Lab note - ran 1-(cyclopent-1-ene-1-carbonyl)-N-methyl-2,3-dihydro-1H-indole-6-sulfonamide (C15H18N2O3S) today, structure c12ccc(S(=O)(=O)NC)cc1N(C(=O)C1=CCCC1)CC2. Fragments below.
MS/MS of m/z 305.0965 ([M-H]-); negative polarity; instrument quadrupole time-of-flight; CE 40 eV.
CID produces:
over 30%: [93.997 [CH4NO2S-]; 181.019 [C8H7NO2S-]; 211.055 [C9H11N2O2S-]]
5 to 30%: [63.964 [O2S-]; 117.057; 117.060 [C8H7N-]; 147.091; 181.015]
